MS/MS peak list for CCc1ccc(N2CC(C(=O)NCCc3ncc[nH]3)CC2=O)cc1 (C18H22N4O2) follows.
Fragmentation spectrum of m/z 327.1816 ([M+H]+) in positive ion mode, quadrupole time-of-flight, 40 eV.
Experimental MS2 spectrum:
95.061	100	C5H7N2+
112.088	6	C5H10N3+
119.075	2
134.097	52	C9H12N+
166.098	3	C8H12N3O+
194.093	30	C9H12N3O2+
206.095	3
